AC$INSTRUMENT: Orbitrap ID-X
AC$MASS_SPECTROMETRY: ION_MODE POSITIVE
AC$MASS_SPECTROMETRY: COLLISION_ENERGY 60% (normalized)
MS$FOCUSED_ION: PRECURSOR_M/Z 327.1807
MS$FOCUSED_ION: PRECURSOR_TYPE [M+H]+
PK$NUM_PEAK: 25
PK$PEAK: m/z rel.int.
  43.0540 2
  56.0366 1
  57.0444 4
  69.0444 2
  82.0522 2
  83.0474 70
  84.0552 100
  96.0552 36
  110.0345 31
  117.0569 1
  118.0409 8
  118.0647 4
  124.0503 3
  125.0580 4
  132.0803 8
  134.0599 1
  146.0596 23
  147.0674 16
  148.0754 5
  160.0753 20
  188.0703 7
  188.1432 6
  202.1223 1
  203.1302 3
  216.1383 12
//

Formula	C18H22N4O2
Smiles	CC(C)CCn1ccc2c(OCC(=O)Nc3ncc[nH]3)cccc21
